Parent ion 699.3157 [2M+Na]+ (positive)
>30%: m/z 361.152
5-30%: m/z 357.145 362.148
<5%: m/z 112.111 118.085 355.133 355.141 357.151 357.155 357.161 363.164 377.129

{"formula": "C20H22N2O3", "fragments": "361.152 C20H22N2NaO3+", "smiles": "Cc1ccc(-c2ccncc2)cc1NC(=O)CC1(C(=O)O)CCCC1", "instrument": "Bruker timsTOF Pro 2", "collision_energy": "20/40/60 eV combined", "ccs": "252.4"}
